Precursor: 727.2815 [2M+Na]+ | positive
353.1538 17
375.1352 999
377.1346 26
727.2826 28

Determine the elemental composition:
C17H24N2O4S
Instrument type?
Bruker timsTOF Pro 2
Collision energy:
20 eV
Collision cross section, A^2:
263.7
